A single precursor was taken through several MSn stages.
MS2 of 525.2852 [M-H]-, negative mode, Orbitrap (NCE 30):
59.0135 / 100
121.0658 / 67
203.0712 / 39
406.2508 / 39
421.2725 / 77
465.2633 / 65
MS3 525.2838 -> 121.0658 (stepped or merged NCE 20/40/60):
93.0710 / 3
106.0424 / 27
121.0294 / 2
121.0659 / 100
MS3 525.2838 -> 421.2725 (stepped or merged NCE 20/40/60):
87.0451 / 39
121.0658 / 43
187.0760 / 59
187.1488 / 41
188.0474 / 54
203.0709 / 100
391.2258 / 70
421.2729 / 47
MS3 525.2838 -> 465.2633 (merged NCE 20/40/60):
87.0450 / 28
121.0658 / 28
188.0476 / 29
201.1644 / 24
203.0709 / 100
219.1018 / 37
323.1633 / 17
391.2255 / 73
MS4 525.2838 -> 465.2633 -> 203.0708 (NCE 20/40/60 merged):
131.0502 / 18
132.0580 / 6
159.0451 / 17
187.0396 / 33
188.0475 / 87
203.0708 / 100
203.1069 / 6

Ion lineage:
C31H41O7- -(C23H32O6)-> C8H9O-
C31H41O7- -(C3H4O4)-> C28H37O3-
C31H41O7- -(C2H4O2)-> C29H37O5- -(C17H26O2)-> C12H11O3-
Molecular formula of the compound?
C31H42O7
What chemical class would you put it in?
Lipids and lipid-like molecules > Steroids and steroid derivatives > Steroid esters
Canonical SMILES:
CC(=O)OC1CC2(C)C(CCC3C4(C)C=CC(=O)C(C)C4C(O)C(=O)C32C)C1=C(CCC=C(C)C)C(=O)O
Which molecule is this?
Helvolinic acid
